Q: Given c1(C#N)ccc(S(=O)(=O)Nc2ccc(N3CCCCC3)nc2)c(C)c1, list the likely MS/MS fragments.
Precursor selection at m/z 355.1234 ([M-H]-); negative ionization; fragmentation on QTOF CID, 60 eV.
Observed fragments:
- tall (30-100%): 116.0499 [C8H6N-], 131.0384, 132.0446, 133.0645, 134.0064 [C7H4NS-], 162.0013 [C8H4NOS-], 167.0613, 176.1188 [C10H14N3-], 247.0999
- medium (5-30%): 174.1028 [C10H12N3-], 206.0718, 222.0911, 234.1037, 235.0993, 245.0834, 261.1144
CCS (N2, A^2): 189.0
